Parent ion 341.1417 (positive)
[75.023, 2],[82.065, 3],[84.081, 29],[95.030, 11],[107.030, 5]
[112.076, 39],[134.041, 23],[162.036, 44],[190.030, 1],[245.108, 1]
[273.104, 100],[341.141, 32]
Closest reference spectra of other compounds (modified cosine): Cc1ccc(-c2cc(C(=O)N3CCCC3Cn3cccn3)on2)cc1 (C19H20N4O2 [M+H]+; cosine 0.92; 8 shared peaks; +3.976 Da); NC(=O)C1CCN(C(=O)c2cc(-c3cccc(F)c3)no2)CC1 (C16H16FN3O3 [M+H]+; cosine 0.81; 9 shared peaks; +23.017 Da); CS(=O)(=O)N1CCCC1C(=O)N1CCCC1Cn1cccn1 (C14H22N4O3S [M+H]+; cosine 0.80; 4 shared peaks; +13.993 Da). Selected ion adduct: [M+H]+. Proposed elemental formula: C18H17FN4O2. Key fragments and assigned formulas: 273.104 C15H14FN2O2+, 162.036 C9H5FNO+, 112.076 C6H10NO+. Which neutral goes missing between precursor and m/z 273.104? C3H4N2. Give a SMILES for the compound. O=C(c1cc(-c2cccc(F)c2)no1)N1CCCC1Cn1cccn1. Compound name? 3-(3-fluorophenyl)-5-{2-[(1H-pyrazol-1-yl)methyl]pyrrolidine-1-carbonyl}-1,2-oxazole. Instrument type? Bruker timsTOF Pro 2. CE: 20/40/60 eV combined. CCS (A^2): 183.9.
